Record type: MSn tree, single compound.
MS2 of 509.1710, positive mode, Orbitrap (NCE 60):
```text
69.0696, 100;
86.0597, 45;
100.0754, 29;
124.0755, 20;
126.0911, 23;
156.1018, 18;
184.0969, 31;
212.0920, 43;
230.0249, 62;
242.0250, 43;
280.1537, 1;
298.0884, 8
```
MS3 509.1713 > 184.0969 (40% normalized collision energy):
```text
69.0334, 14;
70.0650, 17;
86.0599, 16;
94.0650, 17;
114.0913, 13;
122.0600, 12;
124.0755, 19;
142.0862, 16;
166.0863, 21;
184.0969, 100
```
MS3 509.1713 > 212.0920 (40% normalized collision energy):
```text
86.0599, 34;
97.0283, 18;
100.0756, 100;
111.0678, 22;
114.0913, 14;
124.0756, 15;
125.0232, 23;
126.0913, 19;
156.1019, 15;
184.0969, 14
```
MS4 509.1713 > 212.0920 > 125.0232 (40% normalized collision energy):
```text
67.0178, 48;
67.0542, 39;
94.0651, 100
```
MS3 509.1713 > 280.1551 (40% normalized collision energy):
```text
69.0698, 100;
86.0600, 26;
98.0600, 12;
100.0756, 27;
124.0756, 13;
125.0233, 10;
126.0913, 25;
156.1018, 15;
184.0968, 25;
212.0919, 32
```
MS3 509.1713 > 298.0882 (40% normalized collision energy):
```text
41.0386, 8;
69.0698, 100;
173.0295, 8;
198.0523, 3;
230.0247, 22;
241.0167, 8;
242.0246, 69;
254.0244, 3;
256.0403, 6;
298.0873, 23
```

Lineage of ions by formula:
C25H28F3N2O4S+ -(C16H14F3NOS)-> C9H14NO3+
C25H28F3N2O4S+ -(C15H14F3NS)-> C10H14NO4+ -(C4H9NO)-> C6H5O3+
C25H28F3N2O4S+ -(C10H6F3NS)-> C15H22NO4+
1. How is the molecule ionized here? [M+H]+
2. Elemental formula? C25H27F3N2O4S
3. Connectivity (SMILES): O=c1cc(CN2CCOCC2)occ1OCCCCCSc1ccnc2cc(C(F)(F)F)ccc12
